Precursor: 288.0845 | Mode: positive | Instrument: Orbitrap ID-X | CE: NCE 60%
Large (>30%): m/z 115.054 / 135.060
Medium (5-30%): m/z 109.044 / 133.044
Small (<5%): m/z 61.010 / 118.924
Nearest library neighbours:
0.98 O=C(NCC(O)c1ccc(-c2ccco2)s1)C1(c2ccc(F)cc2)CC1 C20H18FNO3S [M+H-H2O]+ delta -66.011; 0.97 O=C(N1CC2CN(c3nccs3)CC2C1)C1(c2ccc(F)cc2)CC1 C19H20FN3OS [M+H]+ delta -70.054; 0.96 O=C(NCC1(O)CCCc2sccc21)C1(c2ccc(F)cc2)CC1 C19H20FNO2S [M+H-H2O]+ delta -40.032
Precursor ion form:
[M+H-H2O]+
Enter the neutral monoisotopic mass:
305.0886
Formula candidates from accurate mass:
C16H16FNO2S (-2.6 ppm), C10H15F4NO5 (-2.8 ppm), C11H19N3O3S2 (+3.3 ppm), C7H15F3N5O3P (+4.4 ppm); 24 CHNOPSFCl formulas within 5 ppm
Provide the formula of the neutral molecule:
C16H16FNO2S
Annotate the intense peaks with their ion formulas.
135.060 C9H8F+, 133.044 C9H6F+, 115.054 C9H7+, 109.044 C7H6F+
Molecular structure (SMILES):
O=C(NCC(O)c1cccs1)C1(c2ccc(F)cc2)CC1
